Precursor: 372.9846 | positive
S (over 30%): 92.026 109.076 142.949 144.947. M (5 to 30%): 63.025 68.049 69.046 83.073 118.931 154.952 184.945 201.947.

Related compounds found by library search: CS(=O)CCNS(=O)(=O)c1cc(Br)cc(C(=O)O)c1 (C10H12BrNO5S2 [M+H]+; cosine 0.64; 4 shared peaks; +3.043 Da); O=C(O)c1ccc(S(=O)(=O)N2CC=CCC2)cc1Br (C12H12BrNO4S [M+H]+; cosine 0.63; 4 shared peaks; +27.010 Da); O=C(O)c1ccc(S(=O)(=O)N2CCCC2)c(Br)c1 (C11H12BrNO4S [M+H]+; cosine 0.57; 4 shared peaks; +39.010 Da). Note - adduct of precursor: [M+H]+. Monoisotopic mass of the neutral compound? 371.9779. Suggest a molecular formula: C13H13BrN2O4S. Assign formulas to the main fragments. 109.076 C6H9N2+, 92.026 C6H4O+, 83.073 C5H9N+, 68.049 C4H6N+. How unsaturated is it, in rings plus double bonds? 8. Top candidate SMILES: C(=O)(O)c1ccc(S(=O)(=O)N2CCC(C#N)CC2)cc1Br. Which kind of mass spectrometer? Bruker timsTOF Pro 2. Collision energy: 60 eV. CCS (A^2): 175.1.
